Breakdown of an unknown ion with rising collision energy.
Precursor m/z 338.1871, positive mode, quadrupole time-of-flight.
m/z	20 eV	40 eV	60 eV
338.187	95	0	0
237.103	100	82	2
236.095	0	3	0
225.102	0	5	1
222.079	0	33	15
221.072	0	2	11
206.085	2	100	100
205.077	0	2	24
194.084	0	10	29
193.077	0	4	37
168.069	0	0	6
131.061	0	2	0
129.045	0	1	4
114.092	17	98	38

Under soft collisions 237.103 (C15H13N2O+) leads; under hard collisions 206.085 (C14H10N2+) leads.
adduct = [M+H]+
fragments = 237.103 C15H13N2O+, 222.079 C14H10N2O+, 221.072 C14H9N2O+, 206.085 C14H10N2+, 205.077 C14H9N2+, 194.084 C13H10N2+, 193.077 C13H9N2+, 114.092 C6H12NO+
formula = C20H23N3O2
smiles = COc1ccc(-n2c(CN3CCOCC3C)nc3ccccc32)cc1
